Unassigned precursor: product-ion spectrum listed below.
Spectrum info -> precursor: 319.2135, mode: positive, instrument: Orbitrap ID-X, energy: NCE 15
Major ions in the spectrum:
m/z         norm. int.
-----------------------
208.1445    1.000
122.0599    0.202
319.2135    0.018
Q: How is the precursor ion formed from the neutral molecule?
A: [M+H]+
Q: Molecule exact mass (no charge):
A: 318.2056
Q: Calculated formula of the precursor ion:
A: C17H27N4O2+
Q: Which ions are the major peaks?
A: 208.1445 C11H18N3O+, 122.0599 C7H8NO+
Q: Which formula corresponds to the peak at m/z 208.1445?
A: C11H18N3O+
Q: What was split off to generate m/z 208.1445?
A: C6H9NO
Q: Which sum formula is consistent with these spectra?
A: C17H26N4O2
Q: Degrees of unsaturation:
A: 7
Q: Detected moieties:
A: methoxy; tertiary amine; urea; pyridine; piperazine
Q: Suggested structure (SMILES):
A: COc1ccc(CN2CCN(C(=O)NC3CCCC3)CC2)cn1
Q: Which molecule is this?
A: N-CYCLOPENTYL-4-[(6-METHOXYPYRIDIN-3-YL)METHYL]PIPERAZINE-1-CARBOXAMIDE
